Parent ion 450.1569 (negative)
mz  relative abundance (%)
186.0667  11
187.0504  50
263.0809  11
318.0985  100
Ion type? [M-H]-
Exact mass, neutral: 451.1644
Which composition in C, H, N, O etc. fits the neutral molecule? C26H21N5O3
Assign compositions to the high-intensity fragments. 318.0985 C17H12N5O2-, 187.0504 C10H7N2O2-, 186.0667 C10H8N3O-
Resolved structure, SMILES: O=C(CCc1ccccc1)Nc1cc(-c2ccco2)nn1-c1nc(=O)cc(-c2ccccc2)[nH]1
Instrument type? Orbitrap ID-X
Which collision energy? NCE 45%
